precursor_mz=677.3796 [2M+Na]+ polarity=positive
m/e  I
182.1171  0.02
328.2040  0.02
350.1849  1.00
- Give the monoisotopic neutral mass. 327.1947
- Candidate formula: C19H25N3O2
- Suggested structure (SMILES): C(=O)(CCC)N1CCCC(C(=O)Nc2ccc3ccn(C)c3c2)C1
- MS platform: Bruker timsTOF Pro 2
- Energy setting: 60 eV
- CCS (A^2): 251.6
